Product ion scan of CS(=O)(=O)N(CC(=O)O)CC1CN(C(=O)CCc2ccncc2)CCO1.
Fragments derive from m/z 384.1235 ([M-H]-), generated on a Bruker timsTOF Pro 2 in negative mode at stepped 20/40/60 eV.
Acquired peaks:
63.9624	23
78.9863	153
108.0128	31
173.0937	281
193.0984	46
306.1470	829
384.1240	999
CCS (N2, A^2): 184.5
